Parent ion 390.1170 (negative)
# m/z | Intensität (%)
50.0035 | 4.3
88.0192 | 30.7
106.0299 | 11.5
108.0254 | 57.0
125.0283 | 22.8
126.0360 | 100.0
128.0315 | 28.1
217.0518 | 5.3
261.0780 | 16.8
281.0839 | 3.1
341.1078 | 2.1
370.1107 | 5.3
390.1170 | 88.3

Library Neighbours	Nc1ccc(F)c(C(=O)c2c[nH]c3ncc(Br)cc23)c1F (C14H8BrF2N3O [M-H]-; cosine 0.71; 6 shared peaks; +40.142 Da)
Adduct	[M-H]-
Formula	C21H15F2N5O
Fragments	261.0780 C15H9N4O-; 217.0518 C13H5N4-; 128.0315 C6H4F2N-; 108.0254 C6H3FN-; 88.0192 C6H2N-
Smiles	c1(F)c(N)ccc(F)c1C(=O)c1c[nH]c2ncc(-c3cnc(C4CC4)nc3)cc12
Instrument	Orbitrap ID-X, MSn scans merged into one pseudo-MS2
Collision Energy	stepped or merged NCE 20/40/60
